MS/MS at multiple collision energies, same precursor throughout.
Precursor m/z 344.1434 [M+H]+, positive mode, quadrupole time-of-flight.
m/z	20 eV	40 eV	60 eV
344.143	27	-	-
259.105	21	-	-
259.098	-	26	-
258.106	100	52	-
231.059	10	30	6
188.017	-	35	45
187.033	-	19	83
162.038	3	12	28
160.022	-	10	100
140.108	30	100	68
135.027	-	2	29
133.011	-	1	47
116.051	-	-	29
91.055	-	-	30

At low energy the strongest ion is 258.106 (C14H16N3S+), but at high energy 160.022 (C9H6NS+) outgrows it.
Formula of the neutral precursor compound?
C18H21N3O2S
Report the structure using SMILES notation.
c1ccccc1-c1csc(C(=O)N2CCN(CC)C(=O)C2(C)C)n1
